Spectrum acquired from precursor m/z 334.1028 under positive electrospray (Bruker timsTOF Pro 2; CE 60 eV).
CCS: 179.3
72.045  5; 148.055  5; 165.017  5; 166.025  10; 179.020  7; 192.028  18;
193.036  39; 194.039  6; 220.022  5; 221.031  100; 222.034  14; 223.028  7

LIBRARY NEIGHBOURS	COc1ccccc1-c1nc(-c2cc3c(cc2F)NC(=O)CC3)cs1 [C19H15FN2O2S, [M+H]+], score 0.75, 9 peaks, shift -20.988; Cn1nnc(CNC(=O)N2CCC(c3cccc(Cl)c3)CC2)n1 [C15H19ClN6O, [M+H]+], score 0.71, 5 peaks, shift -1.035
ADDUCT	[M+H]+
CANDIDATE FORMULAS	C10H16ClN7O4 (+0.9 ppm), C16H16FN3O2S (+2.4 ppm), C10H19Cl2F2N5O (+6.2 ppm), C9H17F2N3O8 (-8.5 ppm), C13H17F6NS (-9.2 ppm); 73 CHNOPSFCl formulas within 10 ppm
FORMULA	C16H16FN3O2S
FRAGMENTS	221.031 C11H8FNOS+; 193.036 C10H8FNS+; 192.028 C10H7FNS+; 179.020 C9H6FNS+; 148.055 C9H7FN+
RDBE	10
GROUPS	amide, lactam, benzene ring, thiazole, aryl fluoride
SMILES	CN(C)C(=O)Cc1nc(-c2cc3c(cc2F)NC(=O)CC3)cs1
